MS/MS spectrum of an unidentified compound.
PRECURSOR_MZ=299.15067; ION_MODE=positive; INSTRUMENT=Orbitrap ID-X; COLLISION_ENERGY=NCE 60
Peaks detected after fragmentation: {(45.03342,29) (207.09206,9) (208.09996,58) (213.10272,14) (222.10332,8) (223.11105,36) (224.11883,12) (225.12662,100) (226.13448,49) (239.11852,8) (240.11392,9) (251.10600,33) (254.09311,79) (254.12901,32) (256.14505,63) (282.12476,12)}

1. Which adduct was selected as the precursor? [M+H]+
2. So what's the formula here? C16H18N4O2
3. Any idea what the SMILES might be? COCc1cncc(-c2cnc3c(c2)CCCN3C(N)=O)c1
